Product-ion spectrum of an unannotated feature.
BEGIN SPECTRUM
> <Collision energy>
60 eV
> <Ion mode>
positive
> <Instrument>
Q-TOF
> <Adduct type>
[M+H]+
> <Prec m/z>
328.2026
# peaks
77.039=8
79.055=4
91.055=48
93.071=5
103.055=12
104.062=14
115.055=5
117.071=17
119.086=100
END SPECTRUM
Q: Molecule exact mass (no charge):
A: 327.1947
Q: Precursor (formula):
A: C19H26N3O2+
Q: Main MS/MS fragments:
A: 119.086 C9H11+, 117.071 C9H9+, 115.055 C9H7+, 104.062 C8H8+, 103.055 C8H7+, 93.071 C7H9+, 91.055 C7H7+, 77.039 C6H5+
Q: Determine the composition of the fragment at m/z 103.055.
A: C8H7+
Q: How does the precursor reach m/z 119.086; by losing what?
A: C10H15N3O2
Q: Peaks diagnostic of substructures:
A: 91.055 = benzyl/tropylium, 77.039 = phenyl
Q: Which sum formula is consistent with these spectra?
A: C19H25N3O2
Q: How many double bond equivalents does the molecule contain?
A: 9
Q: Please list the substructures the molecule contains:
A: carboxylic acid, tertiary amine, benzene ring, pyrrolidine, pyrazole
Q: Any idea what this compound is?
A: (3R,4S)-4-(1,5-dimethyl-1H-pyrazol-4-yl)-1-[(2,6-dimethylphenyl)methyl]pyrrolidine-3-carboxylic acid
Q: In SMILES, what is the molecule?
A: Cc1cccc(C)c1CN1CC(C(=O)O)C(c2cnn(C)c2C)C1
